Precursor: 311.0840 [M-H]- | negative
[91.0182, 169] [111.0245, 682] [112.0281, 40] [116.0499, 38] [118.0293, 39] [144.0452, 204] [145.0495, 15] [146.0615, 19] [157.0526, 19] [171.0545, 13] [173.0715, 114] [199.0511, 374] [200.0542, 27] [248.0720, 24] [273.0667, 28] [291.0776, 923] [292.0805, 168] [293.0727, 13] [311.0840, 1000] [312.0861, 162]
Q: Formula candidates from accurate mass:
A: C10H18F5O3P (-0.3 ppm), C17H13FN2O3 (+0.8 ppm), C9H17FN4O5S (+2.9 ppm), C20H12N2O2 (+4.5 ppm), C13H22Cl2O4 (+5.6 ppm); 57 CHNOPSFCl formulas within 10 ppm
Q: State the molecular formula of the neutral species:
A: C17H13FN2O3
Q: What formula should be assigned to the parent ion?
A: C17H12FN2O3-
Q: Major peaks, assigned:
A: 291.0776 C17H11N2O3-; 199.0511 C11H7N2O2-; 173.0715 C10H9N2O-; 144.0452 C9H6NO-; 91.0182 C6H3O-
Q: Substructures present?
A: amide, phenol, benzene ring, pyridine, aryl fluoride
Q: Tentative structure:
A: O=C(NCc1cc(=O)[nH]c2ccccc12)c1c(O)cccc1F
Q: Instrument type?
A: Bruker timsTOF Pro 2
Q: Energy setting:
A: 20/40/60 eV combined
Q: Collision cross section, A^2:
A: 184.2
